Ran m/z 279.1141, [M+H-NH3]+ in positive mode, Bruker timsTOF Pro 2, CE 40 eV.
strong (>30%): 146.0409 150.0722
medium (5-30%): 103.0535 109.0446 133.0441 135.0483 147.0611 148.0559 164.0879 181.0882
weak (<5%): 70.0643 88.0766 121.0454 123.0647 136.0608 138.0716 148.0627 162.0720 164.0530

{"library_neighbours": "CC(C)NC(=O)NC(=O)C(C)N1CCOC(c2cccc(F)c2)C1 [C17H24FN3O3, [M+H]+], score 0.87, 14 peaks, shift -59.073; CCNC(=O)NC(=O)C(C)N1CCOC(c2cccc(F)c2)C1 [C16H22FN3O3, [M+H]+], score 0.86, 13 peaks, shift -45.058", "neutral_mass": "295.1332", "candidate_formulas": "C14H18FN3O3 (+0.5 ppm), C12H20F3N3S (+1.3 ppm), C9H19ClFN7O (+3.4 ppm), C9H21N5O4S (+6.6 ppm), C12H17F4N3O (+8.8 ppm); 23 CHNOPSFCl formulas within 10 ppm", "formula": "C14H18FN3O3", "fragments": "150.0722 C9H9FN+, 148.0559 C9H7FN+, 146.0409 C9H5FN+", "smiles": "CC(C(=O)NC(N)=O)N1CCOC(c2ccc(F)cc2)C1"}
